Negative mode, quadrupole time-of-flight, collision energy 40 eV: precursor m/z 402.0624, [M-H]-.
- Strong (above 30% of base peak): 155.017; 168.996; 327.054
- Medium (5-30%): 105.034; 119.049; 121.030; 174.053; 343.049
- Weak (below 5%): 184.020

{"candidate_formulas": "C17H16F3NO5S (-1.1 ppm), C11H19Cl2F4N3O4 (+2.0 ppm), C12H14FN7O6S (-3.4 ppm), C11H15F2N3O11 (+5.5 ppm), C15H18NO10P (+7.1 ppm); 201 CHNOPSFCl formulas within 10 ppm", "formula": "C17H16F3NO5S", "groups": "carboxylic acid; methoxy; aniline nitrogen; sulfonamide; benzene ring; trifluoromethyl", "smiles": "COc1ccc(CC(=O)O)cc1S(=O)(=O)Nc1ccc(C)c(C(F)(F)F)c1", "name": "2-(4-methoxy-3-{[4-methyl-3-(trifluoromethyl)phenyl]sulfamoyl}phenyl)acetic acid"}
